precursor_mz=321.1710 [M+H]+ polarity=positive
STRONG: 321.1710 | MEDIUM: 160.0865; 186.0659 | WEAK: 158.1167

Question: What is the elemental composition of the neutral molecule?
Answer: C19H20N4O
Question: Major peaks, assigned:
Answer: 186.0659 C10H8N3O+, 160.0865 C9H10N3+
Question: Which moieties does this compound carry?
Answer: amide; benzene ring; pyridine; pyrazole
Question: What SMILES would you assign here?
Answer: Cc1cc(C)c(NC(=O)c2cnn(-c3ccccn3)c2C)c(C)c1
Question: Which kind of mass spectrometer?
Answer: Orbitrap ID-X
Question: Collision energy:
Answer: NCE 20
